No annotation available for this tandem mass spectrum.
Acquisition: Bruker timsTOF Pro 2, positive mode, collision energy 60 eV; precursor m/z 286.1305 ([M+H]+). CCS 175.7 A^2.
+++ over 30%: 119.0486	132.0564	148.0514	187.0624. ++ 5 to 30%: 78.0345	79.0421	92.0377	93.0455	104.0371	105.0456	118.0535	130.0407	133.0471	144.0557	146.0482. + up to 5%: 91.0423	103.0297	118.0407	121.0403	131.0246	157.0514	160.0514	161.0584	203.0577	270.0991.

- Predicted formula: C14H15N5O2
- Tentative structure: CC(C)(C)c1nc(Cn2cnc3cnccc3c2=O)no1
